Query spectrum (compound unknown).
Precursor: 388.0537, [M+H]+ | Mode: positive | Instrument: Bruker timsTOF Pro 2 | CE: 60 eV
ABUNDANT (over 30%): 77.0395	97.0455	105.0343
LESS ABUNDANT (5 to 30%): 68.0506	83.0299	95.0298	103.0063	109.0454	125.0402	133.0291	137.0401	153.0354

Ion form [M+H]+; neutral M computed as 388.0537 - 1.0073 = 387.0464.
Formula: C15H15ClFN3O4S, +2.2 ppm, RDBE 9 (one of 192 candidates at 10 ppm).
Fragment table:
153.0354 C8H6FO2+, loss of C7H10ClN3O2S
125.0402 C7H6FO+, loss of C8H10ClN3O3S
109.0454 C7H6F+, loss of C8H10ClN3O4S; fluorobenzyl
103.0063 C3H4ClN2+, loss of C12H12FNO4S
97.0455 C6H6F+, loss of C9H10ClN3O4S
95.0298 C6H4F+, loss of C9H12ClN3O4S
68.0506 C4H6N+, loss of C11H10ClFN2O4S
Substructures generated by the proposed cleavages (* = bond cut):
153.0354 *c1cc(C)cc(C(=O)O)c1F
109.0454 *c1cc(C)cc(*)c1F
103.0063 *n1cc(Cl)cn1
68.0506 *C1CCN(*)C1
Match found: C15H15ClFN3O4S / Fc1c(C(=O)O)cc(C)cc1S(=O)(=O)N1CCC(n2cc(Cl)cn2)C1
